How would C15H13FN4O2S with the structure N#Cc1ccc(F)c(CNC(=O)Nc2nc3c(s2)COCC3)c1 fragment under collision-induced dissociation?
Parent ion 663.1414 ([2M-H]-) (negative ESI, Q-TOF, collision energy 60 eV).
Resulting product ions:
# MODERATE [5-30%]
281.0481	155.0295
# INTENSE [>30%]
125.0175
Ion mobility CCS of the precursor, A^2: 254.9
